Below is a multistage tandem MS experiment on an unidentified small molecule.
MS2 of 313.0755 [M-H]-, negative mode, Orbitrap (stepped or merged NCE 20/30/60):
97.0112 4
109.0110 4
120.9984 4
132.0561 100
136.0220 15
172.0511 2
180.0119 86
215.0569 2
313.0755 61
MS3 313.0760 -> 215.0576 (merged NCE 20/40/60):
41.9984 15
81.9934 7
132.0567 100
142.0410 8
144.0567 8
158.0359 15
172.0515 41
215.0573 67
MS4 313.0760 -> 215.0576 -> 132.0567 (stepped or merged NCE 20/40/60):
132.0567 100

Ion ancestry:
C15H13N4O2S- -(C5H6S)-> C10H7N4O2- -(C3HNO2)-> C7H6N3-
formula: C15H14N4O2S
smiles: Cc1ccsc1C(=O)NCC(=O)Nc1nc2ccccc2[nH]1
name: N-(1H-1,3-BENZODIAZOL-2-YL)-2-[(3-METHYLTHIOPHEN-2-YL)FORMAMIDO]ACETAMIDE
